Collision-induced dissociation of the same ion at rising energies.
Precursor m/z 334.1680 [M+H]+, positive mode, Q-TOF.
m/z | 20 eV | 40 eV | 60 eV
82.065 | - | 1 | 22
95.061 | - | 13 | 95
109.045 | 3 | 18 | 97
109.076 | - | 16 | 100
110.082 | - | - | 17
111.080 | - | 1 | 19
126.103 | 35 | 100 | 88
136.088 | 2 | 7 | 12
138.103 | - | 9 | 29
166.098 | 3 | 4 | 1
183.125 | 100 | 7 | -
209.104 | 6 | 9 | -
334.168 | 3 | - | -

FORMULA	C16H20FN5O2
SMILES	Cc1nn(C)c(C)c1NC(=O)CNC(=O)NCc1ccc(F)cc1
